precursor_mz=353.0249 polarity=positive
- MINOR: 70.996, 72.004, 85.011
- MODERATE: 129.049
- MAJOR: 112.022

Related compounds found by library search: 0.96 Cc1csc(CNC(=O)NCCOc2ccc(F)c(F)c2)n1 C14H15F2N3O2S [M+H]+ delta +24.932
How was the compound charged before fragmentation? [M+H]+
Empirical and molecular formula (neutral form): C12H11F3N2O3S2
Precursor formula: C12H12F3N2O3S2+
Ring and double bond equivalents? 7
Proposed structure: Cc1csc(CNS(=O)(=O)c2cc(C(F)(F)F)ccc2O)n1
Compound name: 2-hydroxy-N-[(4-methyl-1,3-thiazol-2-yl)methyl]-5-(trifluoromethyl)benzene-1-sulfonamide
MS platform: Bruker timsTOF Pro 2
Which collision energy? 40 eV
CCS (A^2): 174.3
